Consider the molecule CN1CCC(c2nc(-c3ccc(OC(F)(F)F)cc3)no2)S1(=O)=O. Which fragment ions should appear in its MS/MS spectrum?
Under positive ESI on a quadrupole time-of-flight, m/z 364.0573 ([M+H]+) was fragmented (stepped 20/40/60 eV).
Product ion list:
Faint (0-5%):
68.050 [C4H6N+], 161.021 [C7H4F3O+], 80.049, 164.019
Moderate (5-30%):
70.065 [C4H8N+], 95.030, 364.057 [C13H13F3N3O4S+]
Intense (30-100%):
98.060, 203.043 [C8H6F3N2O+], 162.022
CCS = 177.4
